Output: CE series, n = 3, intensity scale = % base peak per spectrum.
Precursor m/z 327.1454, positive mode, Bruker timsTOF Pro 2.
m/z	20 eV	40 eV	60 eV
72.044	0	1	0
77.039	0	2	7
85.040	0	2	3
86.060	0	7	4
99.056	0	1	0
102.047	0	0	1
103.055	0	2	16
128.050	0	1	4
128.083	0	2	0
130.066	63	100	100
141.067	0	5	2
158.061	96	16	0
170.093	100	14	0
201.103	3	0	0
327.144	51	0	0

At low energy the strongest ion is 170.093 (C7H12N3O2+), but at high energy 130.066 (C9H8N+) outgrows it.
{"adduct": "[M+H]+", "fragments": "170.093 C7H12N3O2+, 158.061 C10H8NO+, 130.066 C9H8N+", "formula": "C17H18N4O3", "smiles": "Cc1nnc(C2CN(C(=O)Cc3c[nH]c4ccccc34)CCO2)o1"}
